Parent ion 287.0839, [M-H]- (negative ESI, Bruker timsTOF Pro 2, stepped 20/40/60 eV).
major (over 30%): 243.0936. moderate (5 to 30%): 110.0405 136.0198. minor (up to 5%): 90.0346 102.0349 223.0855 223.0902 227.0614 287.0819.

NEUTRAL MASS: 288.0910
PRECURSOR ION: C15H12FN2O3-
FRAGMENTS: 243.0936 C14H12FN2O-; 110.0405 C6H5FN-
FORMULA: C15H13FN2O3
GROUPS: carboxylic acid; amide; aniline nitrogen; benzene ring; aryl fluoride
NAME: 2-fluoro-5-[2-(methylamino)benzamido]benzoic acid
SMILES: CNc1ccccc1C(=O)Nc1ccc(F)c(C(=O)O)c1
